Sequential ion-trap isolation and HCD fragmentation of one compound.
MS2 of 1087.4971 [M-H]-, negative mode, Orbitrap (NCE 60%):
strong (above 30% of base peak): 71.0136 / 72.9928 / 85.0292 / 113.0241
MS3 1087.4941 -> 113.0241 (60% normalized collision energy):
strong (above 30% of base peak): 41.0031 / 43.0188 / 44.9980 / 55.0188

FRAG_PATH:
C52H79O24- -(C47H74O21)-> C5H5O3-
FORMULA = C52H80O24
SMILES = CC1OC(OC2C(OC(=O)C34CCC(C)(C)CC3C3=CCC5C6(C)CC(O)C(OC7OC(C(=O)O)C(O)C(O)C7O)C(C)(C(=O)O)C6CCC5(C)C3(C)CC4)OCC(O)C2O)C(O)C(O)C1OC1OCC(O)C(O)C1O
NAME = 3-GluA-28-Xyl(1-4)Rha(1-2)Ara Medicagenic acid (NMR)
REPORTED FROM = Medicago truncatula, Medicago sativa and others
